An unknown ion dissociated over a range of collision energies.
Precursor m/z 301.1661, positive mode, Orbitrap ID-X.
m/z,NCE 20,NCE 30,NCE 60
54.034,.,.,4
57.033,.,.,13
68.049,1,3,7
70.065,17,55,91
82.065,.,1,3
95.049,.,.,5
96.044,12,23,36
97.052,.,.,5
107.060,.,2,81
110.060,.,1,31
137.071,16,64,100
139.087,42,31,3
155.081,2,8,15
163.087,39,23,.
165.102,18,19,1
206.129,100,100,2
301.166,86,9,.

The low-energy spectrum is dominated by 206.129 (C11H16N3O+), the high-energy spectrum by 137.071 (C7H9N2O+).
{"adduct": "[M+H]+", "fragments": "206.129 C11H16N3O+, 165.102 C9H13N2O+, 163.087 C9H11N2O+, 139.087 C7H11N2O+, 137.071 C7H9N2O+, 110.060 C6H8NO+, 107.060 C6H7N2+, 96.044 C5H6NO+", "formula": "C16H20N4O2", "smiles": "O(c1cccnc1)C1CCN(Cc2n[nH]c3c2COCC3)C1"}
